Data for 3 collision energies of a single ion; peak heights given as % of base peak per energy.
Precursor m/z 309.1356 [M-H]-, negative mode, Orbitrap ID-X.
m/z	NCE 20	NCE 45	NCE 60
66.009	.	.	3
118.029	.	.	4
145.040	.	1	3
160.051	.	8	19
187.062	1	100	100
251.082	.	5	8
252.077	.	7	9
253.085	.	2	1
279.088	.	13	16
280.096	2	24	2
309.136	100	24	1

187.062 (C9H7N4O-) becomes the base peak at high energy, while 309.136 (C17H17N4O2-) holds that role at low energy.
Which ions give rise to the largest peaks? 280.096 C15H12N4O2-; 279.088 C15H11N4O2-; 187.062 C9H7N4O-; 160.051 C8H6N3O-. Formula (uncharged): C17H18N4O2. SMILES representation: CCOc1ccc(C2C3=C(CCCC3=O)Nc3ncnn32)cc1.
